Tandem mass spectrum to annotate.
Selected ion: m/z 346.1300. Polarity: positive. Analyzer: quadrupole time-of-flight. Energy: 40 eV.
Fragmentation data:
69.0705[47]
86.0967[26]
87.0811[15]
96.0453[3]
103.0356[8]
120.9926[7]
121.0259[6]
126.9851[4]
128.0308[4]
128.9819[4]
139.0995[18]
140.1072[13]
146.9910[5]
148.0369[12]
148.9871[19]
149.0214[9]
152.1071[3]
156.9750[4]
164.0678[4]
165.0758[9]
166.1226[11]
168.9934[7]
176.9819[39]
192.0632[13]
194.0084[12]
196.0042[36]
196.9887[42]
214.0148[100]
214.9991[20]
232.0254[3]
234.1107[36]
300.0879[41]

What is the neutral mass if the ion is [M+H]+? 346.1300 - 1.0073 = 345.1227 Da.
A 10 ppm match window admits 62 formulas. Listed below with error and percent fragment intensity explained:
C11H16F5N5O2 +0.9 ppm, 56%
C15H20FNO7 +1.0 ppm, 56%
C13H22F3NO4S +1.6 ppm, 77%
C11H19N7O4S +2.3 ppm, 66%
The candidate C13H22F3NO4S wins on explained fragment intensity; error +1.6 ppm, RDBE 2.
Proposed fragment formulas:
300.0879 C11H17F3NO3S+, loss of ethanol (C2H6O)
234.1107 C11H15F3NO+, loss of C2H8O3S
214.0148 C6H7F3NO2S+, loss of C7H16O2
196.9887 C6H4F3O2S+, loss of C7H19NO2
176.9819 C6H3F2O2S+, loss of C7H20FNO2
86.0967 C5H12N+, loss of C8H11F3O4S
69.0705 C5H9+, loss of C8H14F3NO4S
Product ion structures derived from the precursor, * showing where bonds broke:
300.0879 *CC(NC(=O)C1CS(=O)(=O)CC1C(F)(F)F)C(C)C
86.0967 *CC(N*)C(C)C
69.0705 *CC(*)C(C)C
Hence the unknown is CCOCC(NC(=O)C1CS(=O)(=O)CC1C(F)(F)F)C(C)C, corresponding to C13H22F3NO4S.
Stereochemistry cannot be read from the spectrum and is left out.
